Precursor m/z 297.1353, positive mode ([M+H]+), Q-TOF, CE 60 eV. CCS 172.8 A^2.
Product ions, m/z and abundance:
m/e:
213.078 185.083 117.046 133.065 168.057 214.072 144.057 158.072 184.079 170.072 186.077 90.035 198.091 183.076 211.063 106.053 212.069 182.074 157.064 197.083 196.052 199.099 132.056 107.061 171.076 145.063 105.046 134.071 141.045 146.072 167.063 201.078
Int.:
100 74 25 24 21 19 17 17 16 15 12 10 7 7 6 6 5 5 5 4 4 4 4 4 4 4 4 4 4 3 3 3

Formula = C16H16N4O2
Smiles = CC(=O)Nc1ccc(-c2noc(C3(C#N)CCCC3)n2)cc1
